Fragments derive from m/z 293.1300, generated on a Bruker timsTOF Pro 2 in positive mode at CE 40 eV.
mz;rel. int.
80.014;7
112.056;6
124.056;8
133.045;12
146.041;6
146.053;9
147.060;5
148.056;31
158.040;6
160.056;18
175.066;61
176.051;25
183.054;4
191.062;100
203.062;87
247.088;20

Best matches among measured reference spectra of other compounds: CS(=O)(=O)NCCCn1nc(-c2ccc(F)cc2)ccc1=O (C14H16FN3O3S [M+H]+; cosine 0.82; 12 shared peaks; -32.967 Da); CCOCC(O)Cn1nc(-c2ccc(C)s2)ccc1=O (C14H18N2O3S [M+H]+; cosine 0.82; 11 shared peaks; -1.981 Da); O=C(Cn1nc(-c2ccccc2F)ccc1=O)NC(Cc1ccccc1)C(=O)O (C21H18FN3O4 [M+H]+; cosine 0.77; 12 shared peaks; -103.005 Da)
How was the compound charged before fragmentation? [M+H]+
Candidate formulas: C15H17FN2O3 (+1.4 ppm), C12H18F2N2O4 (-2.5 ppm), C10H20N4O4S (+7.5 ppm); 30 CHNOPSFCl formulas within 10 ppm
Deduce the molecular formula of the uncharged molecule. C15H17FN2O3
What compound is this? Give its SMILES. CCOCC(O)Cn1nc(-c2ccccc2F)ccc1=O
Identify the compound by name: 2-(3-ethoxy-2-hydroxypropyl)-6-(2-fluorophenyl)-2,3-dihydropyridazin-3-one
